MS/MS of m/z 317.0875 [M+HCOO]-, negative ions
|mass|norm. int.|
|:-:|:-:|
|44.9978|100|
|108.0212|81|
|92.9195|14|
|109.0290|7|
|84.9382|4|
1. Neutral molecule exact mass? 272.0896
2. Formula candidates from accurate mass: C13H15ClF2N2 (+0.4 ppm), C12H16O7 (-1.1 ppm), C8H12F4N4O2 (-1.3 ppm), C7H17ClN4O5 (+2.0 ppm), C13H20O2S2 (-4.3 ppm); 16 CHNOPSFCl formulas within 5 ppm
3. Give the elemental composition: C12H16O7
4. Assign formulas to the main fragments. 109.0290 C6H5O2-; 108.0212 C6H4O2-; 44.9978 CHO2-
5. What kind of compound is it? Carbohydrates and carbohydrate conjugates
6. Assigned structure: OCC1OC(Oc2ccc(O)cc2)C(O)C(O)C1O
7. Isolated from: Arctostaphylos uva-ursi, Pyrus communis and 45 more
8. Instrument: Orbitrap ID-X
9. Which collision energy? NCE 60%
